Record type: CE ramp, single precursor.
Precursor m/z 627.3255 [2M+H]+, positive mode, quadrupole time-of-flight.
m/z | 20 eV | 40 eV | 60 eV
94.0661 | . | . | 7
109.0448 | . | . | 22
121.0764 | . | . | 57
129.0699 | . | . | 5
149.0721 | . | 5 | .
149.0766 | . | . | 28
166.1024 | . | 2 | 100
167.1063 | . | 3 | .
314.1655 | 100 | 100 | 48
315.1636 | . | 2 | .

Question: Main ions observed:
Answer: 166.1024 C10H13FN+, 149.0766 C10H10F+, 121.0764 C7H9N2+, 109.0448 C7H6F+
Question: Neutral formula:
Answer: C18H20FN3O
Question: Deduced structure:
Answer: O=C(C1CCc2[nH]ncc2C1)N1CC(Cc2ccccc2F)C1
